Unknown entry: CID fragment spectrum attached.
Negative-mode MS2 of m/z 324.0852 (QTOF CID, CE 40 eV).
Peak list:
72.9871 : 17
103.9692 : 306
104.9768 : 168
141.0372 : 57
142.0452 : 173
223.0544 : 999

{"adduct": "[M-H]-", "neutral_mass": "325.0919", "precursor_ion": "C14H18N3O2S2-", "formula": "C14H19N3O2S2", "rdbe": "7", "groups": "sulfonamide, benzene ring", "smiles": "CC(C)c1nnc(NS(=O)(=O)CC(C)c2ccccc2)s1", "name": "2-phenyl-N-[5-(propan-2-yl)-1,3,4-thiadiazol-2-yl]propane-1-sulfonamide"}
